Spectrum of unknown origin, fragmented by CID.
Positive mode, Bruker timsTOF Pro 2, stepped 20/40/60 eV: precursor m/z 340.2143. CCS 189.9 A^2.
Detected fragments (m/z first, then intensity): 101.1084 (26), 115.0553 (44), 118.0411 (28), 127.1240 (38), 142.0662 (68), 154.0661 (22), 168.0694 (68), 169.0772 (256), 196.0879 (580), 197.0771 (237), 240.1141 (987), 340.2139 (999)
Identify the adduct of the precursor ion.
[M+H]+
Best-fit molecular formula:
C19H25N5O
Output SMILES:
CN1CCN(CCNC(=O)c2ccnc(-c3ccccc3)c2N)CC1
